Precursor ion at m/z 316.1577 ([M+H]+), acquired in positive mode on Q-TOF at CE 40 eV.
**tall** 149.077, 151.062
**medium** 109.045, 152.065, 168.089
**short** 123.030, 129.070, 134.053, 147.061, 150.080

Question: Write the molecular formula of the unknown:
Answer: C16H18FN5O
Question: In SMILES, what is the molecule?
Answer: O=C(NC1CCCc2ccc(F)cc21)c1nc2n(n1)CCCN2
